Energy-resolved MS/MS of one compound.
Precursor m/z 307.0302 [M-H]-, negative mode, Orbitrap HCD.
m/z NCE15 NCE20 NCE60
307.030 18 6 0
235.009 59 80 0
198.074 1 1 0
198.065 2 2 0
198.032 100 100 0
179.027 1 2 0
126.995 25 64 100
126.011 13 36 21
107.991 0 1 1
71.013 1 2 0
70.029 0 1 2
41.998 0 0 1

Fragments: 198.032 C9H9ClNO2-
Formula: C14H13ClN2O2S
Smiles: CC(Oc1ccc(Cl)cc1)C(=O)NN=Cc1ccsc1
Name: 2-(4-chlorophenoxy)-N'-(3-thienylmethylene)propanohydrazide
